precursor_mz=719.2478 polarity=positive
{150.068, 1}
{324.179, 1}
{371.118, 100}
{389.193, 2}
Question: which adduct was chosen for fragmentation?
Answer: [2M+Na]+
Question: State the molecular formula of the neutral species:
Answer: C18H18F2N2O3
Question: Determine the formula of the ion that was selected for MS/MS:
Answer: C36H36F4N4NaO6+
Question: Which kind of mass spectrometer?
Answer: Bruker timsTOF Pro 2
Question: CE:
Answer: stepped 20/40/60 eV
Question: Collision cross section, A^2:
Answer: 258.3
